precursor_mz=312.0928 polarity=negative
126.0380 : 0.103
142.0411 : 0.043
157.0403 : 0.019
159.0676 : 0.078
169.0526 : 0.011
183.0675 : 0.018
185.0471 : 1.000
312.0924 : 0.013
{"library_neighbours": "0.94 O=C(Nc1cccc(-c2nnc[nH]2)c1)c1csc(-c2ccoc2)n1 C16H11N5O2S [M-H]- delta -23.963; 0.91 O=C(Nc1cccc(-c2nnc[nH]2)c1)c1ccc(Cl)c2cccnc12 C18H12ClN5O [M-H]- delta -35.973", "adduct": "[M-H]-", "formula": "C15H15N5OS", "fragments": "185.0471 C9H5N4O-; 159.0676 C8H7N4-; 142.0411 C8H4N3-; 126.0380 C6H8NS-", "rdbe": "11", "groups": "amide; benzene ring; thiazole", "smiles": "CC(C)c1nc(C(=O)Nc2cccc(-c3nnc[nH]3)c2)cs1", "name": "2-(propan-2-yl)-N-[3-(4H-1,2,4-triazol-3-yl)phenyl]-1,3-thiazole-4-carboxamide", "instrument": "Bruker timsTOF Pro 2", "collision_energy": "40 eV", "ccs": "185.8"}
